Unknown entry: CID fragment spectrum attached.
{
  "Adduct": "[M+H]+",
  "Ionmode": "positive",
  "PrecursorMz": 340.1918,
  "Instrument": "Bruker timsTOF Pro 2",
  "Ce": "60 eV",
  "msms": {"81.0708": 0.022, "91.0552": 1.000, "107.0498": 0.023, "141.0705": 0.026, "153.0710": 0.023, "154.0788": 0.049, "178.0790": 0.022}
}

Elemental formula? C21H25NO3. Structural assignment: CC1(C(=O)NCc2ccccc2OCc2ccccc2)CCOCC1. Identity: N-{[2-(benzyloxy)phenyl]methyl}-4-methyloxane-4-carboxamide.
